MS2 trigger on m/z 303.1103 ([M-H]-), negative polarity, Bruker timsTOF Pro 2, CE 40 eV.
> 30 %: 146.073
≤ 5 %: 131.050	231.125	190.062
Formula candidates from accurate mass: C14H16N4O4 (+1.4 ppm), C11H17FN4O5 (-2.4 ppm), C13H21ClN2O4 (-4.6 ppm), C14H17ClN6 (-9.0 ppm); 41 CHNOPSFCl formulas within 10 ppm
Proposed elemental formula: C14H16N4O4
MS2 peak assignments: 146.073 C8H8N3-
Give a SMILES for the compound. Cc1cc(C(=O)N2CCOCC2C(=O)O)c2cnn(C)c2n1
